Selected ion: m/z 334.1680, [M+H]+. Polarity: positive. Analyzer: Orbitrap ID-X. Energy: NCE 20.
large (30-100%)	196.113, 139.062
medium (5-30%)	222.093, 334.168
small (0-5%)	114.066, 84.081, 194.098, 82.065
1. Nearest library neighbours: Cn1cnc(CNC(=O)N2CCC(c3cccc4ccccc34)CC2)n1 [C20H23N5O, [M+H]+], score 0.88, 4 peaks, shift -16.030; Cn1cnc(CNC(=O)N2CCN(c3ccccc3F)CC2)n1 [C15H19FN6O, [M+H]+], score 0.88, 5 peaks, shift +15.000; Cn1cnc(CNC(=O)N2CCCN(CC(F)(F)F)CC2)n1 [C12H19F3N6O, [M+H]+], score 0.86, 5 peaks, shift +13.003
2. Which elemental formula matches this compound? C16H20FN5O2
3. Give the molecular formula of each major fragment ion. 222.093 C12H13FNO2+; 196.113 C11H15FNO+; 139.062 C5H7N4O+
4. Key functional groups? urea; benzene ring; pyrrolidine; aryl fluoride
5. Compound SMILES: Cn1cnc(CNC(=O)N2CCCC2COc2ccc(F)cc2)n1
